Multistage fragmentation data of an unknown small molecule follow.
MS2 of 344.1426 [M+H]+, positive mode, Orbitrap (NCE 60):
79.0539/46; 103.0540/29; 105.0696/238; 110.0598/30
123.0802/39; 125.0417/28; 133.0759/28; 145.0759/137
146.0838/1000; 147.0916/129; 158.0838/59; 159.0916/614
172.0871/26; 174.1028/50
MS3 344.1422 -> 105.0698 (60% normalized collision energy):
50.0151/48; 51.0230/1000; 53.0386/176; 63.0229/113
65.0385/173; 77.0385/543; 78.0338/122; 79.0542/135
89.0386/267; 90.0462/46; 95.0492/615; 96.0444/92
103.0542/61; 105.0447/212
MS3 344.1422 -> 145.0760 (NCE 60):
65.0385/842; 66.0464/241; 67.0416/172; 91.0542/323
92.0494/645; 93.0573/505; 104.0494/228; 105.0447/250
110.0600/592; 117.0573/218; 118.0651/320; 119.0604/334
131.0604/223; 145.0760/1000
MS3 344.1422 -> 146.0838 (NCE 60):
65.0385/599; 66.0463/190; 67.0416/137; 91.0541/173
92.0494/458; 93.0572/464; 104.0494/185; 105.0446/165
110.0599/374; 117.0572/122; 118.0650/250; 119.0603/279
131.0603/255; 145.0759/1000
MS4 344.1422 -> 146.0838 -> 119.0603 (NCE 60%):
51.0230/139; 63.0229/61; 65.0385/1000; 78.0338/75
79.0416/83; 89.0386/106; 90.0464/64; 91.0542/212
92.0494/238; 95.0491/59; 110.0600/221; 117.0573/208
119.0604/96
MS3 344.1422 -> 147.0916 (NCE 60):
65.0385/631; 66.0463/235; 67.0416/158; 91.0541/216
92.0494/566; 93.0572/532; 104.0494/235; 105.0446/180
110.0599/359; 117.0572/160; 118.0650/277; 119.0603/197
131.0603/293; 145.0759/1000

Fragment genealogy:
C18H22N3O2S+ -(C10H13N3O2S)-> C8H9+
C18H22N3O2S+ -(C9H13NO2S)-> C9H9N2+
C18H22N3O2S+ -(C9H12NO2S)-> C9H10N2+ -(C2H3)-> C7H7N2+
C18H22N3O2S+ -(C9H11NO2S)-> C9H11N2+
Formula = C18H21N3O2S
Smiles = Cc1ccc(S(=O)(=O)NCCc2cn3cccc(C)c3n2)c(C)c1
